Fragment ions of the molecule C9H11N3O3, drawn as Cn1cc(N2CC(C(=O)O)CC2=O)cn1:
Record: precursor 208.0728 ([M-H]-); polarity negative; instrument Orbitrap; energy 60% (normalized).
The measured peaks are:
107.0119 100 C4HN3O-
67.0184 68 C4H3O-
67.0296 52 C3H3N2-
61.9879 52
95.0244 47
